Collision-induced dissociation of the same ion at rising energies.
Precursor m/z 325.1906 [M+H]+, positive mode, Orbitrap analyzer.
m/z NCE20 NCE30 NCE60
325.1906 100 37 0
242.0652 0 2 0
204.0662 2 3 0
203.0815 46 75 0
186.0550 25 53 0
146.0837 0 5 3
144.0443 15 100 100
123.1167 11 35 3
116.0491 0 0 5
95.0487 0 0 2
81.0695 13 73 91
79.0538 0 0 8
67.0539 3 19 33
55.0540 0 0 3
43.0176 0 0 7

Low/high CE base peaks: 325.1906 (C20H25N2O2+) / 144.0443 (C9H6NO+).
fragments	203.0815 C11H11N2O2+; 186.0550 C11H8NO2+; 144.0443 C9H6NO+; 123.1167 C9H15+; 81.0695 C6H9+; 67.0539 C5H7+
formula	C20H24N2O2
smiles	Cc1onc(-c2ccccc2)c1C(=O)NC(C)C1CC2CCC1C2
